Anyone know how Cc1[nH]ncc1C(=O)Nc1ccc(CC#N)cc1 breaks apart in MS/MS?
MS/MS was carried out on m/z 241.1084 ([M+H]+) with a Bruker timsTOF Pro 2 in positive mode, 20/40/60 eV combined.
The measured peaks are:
77.039   82 [C6H5+]; 79.055   29 [C6H7+]; 83.061   60 [C4H7N2+]; 89.039   87 [C7H5+]; 93.058   36 [C6H7N+]; 104.050   48 [C7H6N+]; 106.066   999 [C7H8N+]; 109.040   564 [C5H5N2O+]; 116.050   61 [C8H6N+]; 131.061   67 [C8H7N2+]; 133.077   24 [C8H9N2+]; 156.045   29; 183.056   51 [C11H7N2O+]; 214.098   150 [C12H12N3O+]; 241.109   254 [C13H13N4O+].
